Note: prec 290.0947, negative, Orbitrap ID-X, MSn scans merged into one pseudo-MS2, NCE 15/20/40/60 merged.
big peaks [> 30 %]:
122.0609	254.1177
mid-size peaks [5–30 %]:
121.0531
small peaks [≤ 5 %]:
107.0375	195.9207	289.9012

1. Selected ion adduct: [M+Cl]-
2. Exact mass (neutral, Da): 255.1259
3. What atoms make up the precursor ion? C16H17ClNO2-
4. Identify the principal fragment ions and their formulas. 254.1177 C16H16NO2-; 122.0609 C7H8NO-; 121.0531 C7H7NO-
5. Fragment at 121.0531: C7H7NO-
6. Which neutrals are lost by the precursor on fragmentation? ClH (hydrogen chloride) to 254.1177
7. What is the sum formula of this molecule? C16H17NO2
8. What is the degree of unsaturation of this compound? 9
9. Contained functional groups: amide, phenol, benzene ring
10. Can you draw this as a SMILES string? Cc1ccc(O)c(NC(=O)CCc2ccccc2)c1
